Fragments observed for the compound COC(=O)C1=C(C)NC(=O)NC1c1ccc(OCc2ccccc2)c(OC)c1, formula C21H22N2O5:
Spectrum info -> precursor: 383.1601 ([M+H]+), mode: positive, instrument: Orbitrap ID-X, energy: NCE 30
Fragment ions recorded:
Large (> 30 %):
91.054 [C7H7+]
Medium (5–30 %):
263.107 [C18H15O2+] / 169.060 [C7H9N2O3+]
Small (≤ 5 %):
308.129 [C19H18NO3+] / 231.080 / 217.073 [C12H11NO3+] / 188.068 / 137.034 [C6H5N2O2+]
